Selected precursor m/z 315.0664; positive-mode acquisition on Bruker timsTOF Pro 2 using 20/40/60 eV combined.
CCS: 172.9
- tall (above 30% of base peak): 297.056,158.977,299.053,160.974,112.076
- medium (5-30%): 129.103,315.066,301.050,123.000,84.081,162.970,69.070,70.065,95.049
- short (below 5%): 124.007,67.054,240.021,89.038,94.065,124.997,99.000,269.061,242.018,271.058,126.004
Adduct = [M+H]+
Neutral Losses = H2O (water) to 297.056
Formula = C14H16Cl2N2O2
Smiles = O=C(Cc1cc(Cl)ccc1Cl)NCC1CCCC(=O)N1
